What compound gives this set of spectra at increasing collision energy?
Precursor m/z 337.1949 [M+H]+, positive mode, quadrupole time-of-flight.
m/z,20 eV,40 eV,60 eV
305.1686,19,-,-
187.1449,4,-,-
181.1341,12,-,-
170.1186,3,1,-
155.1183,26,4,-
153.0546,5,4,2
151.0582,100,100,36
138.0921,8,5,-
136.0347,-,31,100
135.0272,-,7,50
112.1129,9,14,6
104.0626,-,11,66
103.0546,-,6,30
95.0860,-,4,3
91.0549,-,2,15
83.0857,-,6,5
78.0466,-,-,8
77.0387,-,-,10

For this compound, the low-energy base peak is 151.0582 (C9H11S+) and the high-energy base peak is 136.0347 (C8H8S+).
Identify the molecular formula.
C18H28N2O2S
Annotated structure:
COC1(C)CCCN(C(=O)NC(C)c2ccc(SC)cc2)CC1
